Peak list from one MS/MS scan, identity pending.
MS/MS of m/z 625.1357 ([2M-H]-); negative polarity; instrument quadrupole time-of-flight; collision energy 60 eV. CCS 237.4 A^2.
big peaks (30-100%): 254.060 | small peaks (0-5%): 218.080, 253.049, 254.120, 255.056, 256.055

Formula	C14H16ClNO5
Smiles	O=C(O)COc1ccc(NC(=O)C2CCOCC2)cc1Cl
Name	2-[2-chloro-4-(oxane-4-amido)phenoxy]acetic acid
